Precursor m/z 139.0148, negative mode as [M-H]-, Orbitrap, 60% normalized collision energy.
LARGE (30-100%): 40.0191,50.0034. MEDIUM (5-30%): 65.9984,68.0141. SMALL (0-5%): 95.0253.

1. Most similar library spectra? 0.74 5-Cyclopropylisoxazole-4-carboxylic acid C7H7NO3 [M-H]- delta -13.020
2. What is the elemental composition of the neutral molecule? C5H4N2O3
3. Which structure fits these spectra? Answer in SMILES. O=C(O)c1n[nH]ccc1=O
